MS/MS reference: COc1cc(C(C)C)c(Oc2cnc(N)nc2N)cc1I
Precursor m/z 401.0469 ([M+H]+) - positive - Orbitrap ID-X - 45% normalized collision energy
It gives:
major (above 30% of base peak):
110.0587 [C4H6N4+]; 111.0665 [C4H7N4+]; 125.0458 [C4H5N4O+]
moderate (5-30%):
97.0508 [C3H5N4+]; 112.0743; 149.0598; 164.0833 [C10H12O2+]; 217.0722; 231.0879 [C11H11N4O2+]; 232.0959 [C11H12N4O2+]; 244.1321 [C13H16N4O+]; 257.1398 [C14H17N4O+]; 259.1191 [C13H15N4O2+]; 273.1349 [C14H17N4O2+]; 359.0000 [C11H12IN4O2+]; 401.0469 [C14H18IN4O2+]
minor (below 5%):
44.0370; 68.0369; 242.1165 [C13H14N4O+]; 245.1399 [C13H17N4O+]
